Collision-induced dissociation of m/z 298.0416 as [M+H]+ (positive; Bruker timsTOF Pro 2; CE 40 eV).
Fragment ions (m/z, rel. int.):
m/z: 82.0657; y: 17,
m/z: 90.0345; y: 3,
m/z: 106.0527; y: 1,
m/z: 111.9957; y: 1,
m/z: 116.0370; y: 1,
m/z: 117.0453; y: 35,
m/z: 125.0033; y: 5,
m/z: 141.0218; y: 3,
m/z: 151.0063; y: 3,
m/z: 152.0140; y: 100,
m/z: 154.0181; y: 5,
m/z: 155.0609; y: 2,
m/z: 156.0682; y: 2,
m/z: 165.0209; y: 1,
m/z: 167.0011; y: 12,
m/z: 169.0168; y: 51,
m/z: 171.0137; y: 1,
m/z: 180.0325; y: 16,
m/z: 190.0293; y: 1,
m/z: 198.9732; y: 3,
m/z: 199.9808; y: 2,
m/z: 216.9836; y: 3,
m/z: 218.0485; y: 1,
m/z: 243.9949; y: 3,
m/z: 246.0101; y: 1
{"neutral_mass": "297.0339", "precursor_ion": "C12H13ClN3O2S+", "fragments": "151.0063 C7H4ClN2+, 117.0453 C7H5N2+, 82.0657 C5H8N+", "formula": "C12H12ClN3O2S", "smiles": "CC#CCN(C)S(=O)(=O)c1c[nH]c2ncc(Cl)cc12", "name": "N-(but-2-yn-1-yl)-5-chloro-N-methyl-1H-pyrrolo[2,3-b]pyridine-3-sulfonamide"}
